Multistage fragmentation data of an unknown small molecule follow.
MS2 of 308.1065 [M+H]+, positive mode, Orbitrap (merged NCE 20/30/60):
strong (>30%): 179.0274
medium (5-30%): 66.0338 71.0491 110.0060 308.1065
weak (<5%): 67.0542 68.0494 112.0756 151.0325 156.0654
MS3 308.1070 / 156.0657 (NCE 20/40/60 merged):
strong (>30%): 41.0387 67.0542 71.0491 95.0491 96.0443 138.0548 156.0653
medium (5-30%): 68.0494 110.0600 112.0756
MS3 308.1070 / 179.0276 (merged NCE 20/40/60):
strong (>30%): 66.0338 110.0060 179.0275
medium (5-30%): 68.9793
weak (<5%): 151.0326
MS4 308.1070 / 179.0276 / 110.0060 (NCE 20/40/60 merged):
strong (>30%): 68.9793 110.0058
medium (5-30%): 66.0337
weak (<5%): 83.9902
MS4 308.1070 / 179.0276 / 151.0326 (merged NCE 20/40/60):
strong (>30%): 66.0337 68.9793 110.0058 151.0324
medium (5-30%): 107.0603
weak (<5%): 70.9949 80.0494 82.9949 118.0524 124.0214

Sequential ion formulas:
C14H18N3O3S+, minus C7H8N2S gives C7H10NO3+
C14H18N3O3S+, minus C6H11NO2 gives C8H7N2OS+, minus CO gives C7H7N2S+
Formula	C14H17N3O3S
Smiles	Cc1nn(C)c2sc(C(=O)N3CCC(CC(=O)O)C3)cc12
